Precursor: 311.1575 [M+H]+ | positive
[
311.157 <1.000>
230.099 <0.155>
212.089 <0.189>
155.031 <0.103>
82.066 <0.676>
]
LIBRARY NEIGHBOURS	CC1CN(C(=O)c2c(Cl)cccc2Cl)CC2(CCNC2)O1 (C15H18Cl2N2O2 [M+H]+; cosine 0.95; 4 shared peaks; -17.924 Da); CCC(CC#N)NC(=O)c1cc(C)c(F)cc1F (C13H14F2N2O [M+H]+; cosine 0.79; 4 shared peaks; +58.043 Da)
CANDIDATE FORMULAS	C16H20F2N2O2 (+3.0 ppm), C10H22N4O7 (+4.4 ppm), C11H21ClF2N6 (+5.8 ppm), C11H23FN4O3S (+8.8 ppm); 28 CHNOPSFCl formulas within 10 ppm
FORMULA	C16H20F2N2O2
SMILES	c1c(C)c(F)cc(C(=O)N2CC(C)OC3(CCNC3)C2)c1F
INSTRUMENT	Bruker timsTOF Pro 2
COLLISION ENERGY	20 eV
CCS	175.2
